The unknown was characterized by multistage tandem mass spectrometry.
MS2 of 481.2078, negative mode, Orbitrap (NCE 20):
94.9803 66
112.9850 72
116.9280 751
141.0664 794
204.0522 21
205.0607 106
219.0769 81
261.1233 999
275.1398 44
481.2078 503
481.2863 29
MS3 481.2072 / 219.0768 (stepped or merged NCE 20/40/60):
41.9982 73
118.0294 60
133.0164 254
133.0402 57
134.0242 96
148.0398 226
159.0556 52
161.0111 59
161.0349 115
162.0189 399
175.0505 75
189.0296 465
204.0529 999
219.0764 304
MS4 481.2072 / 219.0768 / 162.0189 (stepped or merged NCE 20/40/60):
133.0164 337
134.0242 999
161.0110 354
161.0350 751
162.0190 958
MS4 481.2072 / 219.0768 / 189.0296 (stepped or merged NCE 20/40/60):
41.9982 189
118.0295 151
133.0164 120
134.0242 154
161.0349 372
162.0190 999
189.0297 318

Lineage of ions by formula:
C25H29N4O6-, minus C14H18N2O3 gives C11H11N2O3-, minus C3H7N gives C8H4NO3-
C25H29N4O6-, minus C14H18N2O3 gives C11H11N2O3-, minus C2H6 gives C9H5N2O3-
ADDUCT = [M-H]-
FORMULA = C25H30N4O6
CLASS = Amino acids, peptides, and analogues
SMILES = COc1cc2ncn(CC(=O)NC(C(=O)NCCc3ccc(O)cc3)C(C)C)c(=O)c2cc1OC
